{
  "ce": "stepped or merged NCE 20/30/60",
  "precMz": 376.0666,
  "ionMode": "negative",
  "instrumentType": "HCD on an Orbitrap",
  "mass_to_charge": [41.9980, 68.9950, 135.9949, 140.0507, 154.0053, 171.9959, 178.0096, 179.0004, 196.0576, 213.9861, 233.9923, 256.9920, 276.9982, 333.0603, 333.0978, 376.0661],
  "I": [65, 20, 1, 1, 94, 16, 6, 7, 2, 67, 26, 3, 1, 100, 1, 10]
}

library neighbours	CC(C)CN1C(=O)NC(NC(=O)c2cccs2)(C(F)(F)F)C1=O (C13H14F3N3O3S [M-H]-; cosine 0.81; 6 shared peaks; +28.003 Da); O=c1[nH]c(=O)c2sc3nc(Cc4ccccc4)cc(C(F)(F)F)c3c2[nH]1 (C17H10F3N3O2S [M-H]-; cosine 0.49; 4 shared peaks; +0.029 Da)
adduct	[M-H]-
formula	C15H15ClF3N3O3
fragments	333.0603 C14H13ClF3N2O2-, 179.0004 C8H4ClN2O-, 68.9950 CF3-, 41.9980 CNO-
groups	amide; imide; urea; benzene ring; trifluoromethyl; aryl chloride
smiles	CCCCN1C(=O)NC(NC(=O)c2cccc(Cl)c2)(C(F)(F)F)C1=O
